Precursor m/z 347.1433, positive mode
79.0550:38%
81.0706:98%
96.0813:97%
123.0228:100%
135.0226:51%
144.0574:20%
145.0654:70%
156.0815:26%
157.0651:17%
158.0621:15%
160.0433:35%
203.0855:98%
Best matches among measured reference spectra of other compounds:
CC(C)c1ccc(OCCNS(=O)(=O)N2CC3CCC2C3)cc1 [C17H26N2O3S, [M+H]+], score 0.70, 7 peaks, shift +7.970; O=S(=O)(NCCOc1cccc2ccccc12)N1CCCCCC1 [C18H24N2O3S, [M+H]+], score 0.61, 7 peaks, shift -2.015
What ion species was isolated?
[M+H]+
Which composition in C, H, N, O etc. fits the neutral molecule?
C18H22N2O3S
Determine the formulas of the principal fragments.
123.0228 C10H3+, 96.0813 C6H10N+, 81.0706 C6H9+
RDB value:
9
Which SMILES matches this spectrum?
O=S(=O)(NCCOc1cccc2ccccc12)N1CC2CCC1C2
Instrument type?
Bruker timsTOF Pro 2
CE:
40 eV
Collision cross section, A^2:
172.0
